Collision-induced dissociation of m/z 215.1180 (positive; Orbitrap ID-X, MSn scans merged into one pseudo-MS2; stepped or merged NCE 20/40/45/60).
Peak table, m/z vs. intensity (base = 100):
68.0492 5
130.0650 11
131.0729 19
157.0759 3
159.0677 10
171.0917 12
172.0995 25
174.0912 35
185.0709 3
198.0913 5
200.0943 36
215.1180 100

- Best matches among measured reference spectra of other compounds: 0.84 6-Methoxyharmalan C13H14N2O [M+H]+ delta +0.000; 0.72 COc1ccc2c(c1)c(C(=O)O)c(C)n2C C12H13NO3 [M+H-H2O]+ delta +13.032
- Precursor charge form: [M+H]+
- Neutral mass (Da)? 214.1106
- Proposed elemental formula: C13H14N2O
- How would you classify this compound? Harmala alkaloids
- Classify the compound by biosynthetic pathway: Alkaloids / Tryptophan alkaloids / Carboline alkaloids
- Which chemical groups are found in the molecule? methoxy, benzene ring, indole
- Structure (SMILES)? COc1ccc2c3c([nH]c2c1)C(C)=NCC3
- Name: harmaline
